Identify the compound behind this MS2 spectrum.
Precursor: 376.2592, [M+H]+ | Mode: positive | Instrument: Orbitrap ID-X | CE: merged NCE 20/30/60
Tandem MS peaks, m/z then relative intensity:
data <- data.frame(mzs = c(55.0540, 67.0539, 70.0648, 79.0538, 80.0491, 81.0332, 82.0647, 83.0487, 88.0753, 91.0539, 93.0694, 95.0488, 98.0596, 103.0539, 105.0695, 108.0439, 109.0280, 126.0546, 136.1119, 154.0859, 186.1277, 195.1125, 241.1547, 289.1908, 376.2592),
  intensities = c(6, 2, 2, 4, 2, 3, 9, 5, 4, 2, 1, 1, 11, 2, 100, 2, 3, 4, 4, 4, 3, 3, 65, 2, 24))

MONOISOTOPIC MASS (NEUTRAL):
375.2522
Precursor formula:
C21H34N3O3+
For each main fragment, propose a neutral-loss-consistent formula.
241.1547 C12H21N2O3+, 154.0859 C8H12NO2+, 105.0695 C8H9+, 98.0596 C5H8NO+, 88.0753 C4H10NO+, 83.0487 C5H7O+, 82.0647 C5H8N+, 55.0540 C4H7+
Ion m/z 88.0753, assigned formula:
C4H10NO+
The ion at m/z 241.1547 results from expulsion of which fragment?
C9H13N
What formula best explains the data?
C21H33N3O3
How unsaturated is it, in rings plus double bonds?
7
Notes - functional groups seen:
tertiary amine; urea; benzene ring; morpholine
Output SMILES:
CCOC1CC(CNC(=O)N(C)Cc2cccc(C)c2)(N2CCOCC2)C1
